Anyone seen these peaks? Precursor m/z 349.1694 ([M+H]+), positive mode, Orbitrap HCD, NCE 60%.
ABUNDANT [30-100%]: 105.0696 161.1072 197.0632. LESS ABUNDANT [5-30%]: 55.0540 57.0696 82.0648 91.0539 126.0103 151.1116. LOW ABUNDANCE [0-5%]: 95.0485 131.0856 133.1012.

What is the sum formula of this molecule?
C17H24N4O2S
Proposed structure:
CC(C)(C)c1ccc(S(=O)(=O)N2CCC(n3nccn3)CC2)cc1
